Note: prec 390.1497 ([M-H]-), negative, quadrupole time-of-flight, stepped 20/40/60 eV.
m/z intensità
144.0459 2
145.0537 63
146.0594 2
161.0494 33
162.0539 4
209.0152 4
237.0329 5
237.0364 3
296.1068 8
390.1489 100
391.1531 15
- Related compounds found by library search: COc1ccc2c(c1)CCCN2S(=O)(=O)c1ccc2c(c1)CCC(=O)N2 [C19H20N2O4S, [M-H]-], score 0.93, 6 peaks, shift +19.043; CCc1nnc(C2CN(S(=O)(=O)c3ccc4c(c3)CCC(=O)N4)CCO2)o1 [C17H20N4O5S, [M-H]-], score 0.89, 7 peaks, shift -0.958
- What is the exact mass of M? 391.1566
- Formula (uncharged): C19H25N3O4S
- Precursor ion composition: C19H24N3O4S-
- Interpreted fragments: 296.1068 C13H18N3O3S-; 237.0329 C10H9N2O3S-; 145.0537 C9H7NO-
- Write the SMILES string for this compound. C(c1ccc(C)o1)N(CCN(C)C)S(=O)(=O)c1ccc2c(c1)CCC(=O)N2
